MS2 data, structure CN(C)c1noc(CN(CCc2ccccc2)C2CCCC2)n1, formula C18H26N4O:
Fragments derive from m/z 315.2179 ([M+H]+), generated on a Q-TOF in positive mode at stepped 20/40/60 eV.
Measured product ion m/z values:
small peaks (below 5%) | 117.070 [C9H9+],247.155 [C13H19N4O+]
mid-size peaks (5-30%) | 77.039 [C6H5+],79.054 [C6H7+],103.054 [C8H7+],134.097 [C9H12N+],315.219 [C18H27N4O+]
big peaks (above 30% of base peak) | 105.070 [C8H9+],202.160 [C14H20N+]
